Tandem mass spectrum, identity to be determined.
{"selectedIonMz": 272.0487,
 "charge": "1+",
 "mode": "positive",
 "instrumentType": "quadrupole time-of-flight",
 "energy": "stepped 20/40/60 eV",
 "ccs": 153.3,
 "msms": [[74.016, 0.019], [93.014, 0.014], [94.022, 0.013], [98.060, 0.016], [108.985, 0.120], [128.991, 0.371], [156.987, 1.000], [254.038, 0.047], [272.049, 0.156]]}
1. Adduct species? [M+H]+
2. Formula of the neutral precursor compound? C12H11ClFNO3
3. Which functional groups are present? carboxylic acid, amide, benzene ring, pyrrolidine, aryl fluoride, aryl chloride
4. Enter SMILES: O=C(O)C1CCN(C(=O)c2cccc(F)c2Cl)C1
